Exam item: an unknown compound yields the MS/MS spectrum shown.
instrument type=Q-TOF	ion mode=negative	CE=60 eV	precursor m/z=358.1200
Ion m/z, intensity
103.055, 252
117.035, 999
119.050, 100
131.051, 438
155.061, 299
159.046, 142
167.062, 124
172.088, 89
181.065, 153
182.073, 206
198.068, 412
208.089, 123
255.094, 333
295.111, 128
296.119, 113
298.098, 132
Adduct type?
[M-H]-
Composition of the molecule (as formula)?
C21H17N3O3
Compound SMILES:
Cc1ccc(-c2ncc[nH]2)cc1NC(=O)c1c(C)c2ccccc2oc1=O
